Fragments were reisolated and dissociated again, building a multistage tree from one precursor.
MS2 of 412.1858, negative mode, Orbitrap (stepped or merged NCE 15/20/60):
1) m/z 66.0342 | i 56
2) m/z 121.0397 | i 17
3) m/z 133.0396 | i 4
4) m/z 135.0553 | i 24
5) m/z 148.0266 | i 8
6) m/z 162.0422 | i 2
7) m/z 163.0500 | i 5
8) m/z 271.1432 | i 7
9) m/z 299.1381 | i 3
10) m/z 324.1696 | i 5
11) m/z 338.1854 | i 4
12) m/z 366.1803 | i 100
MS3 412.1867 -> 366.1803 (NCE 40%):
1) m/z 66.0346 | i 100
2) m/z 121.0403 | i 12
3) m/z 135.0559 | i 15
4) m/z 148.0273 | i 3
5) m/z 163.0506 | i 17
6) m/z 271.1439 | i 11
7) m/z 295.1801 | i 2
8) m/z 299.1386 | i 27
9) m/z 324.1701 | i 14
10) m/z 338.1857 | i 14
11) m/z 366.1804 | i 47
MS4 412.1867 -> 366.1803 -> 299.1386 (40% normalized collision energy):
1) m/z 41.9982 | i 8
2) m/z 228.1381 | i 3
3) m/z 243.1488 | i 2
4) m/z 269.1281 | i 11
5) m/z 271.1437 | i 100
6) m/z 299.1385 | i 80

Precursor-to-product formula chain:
C22H26N3O5- -(CH2O2)-> C21H24N3O3- -(C4H5N)-> C17H19N2O3-
Question: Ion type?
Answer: [M+HCOO]-
Question: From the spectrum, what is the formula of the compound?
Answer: C21H25N3O3
Question: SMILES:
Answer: O=C(CC1(Cn2cccc2)CCCCC1)Nc1ccc2c(c1)OCC(=O)N2
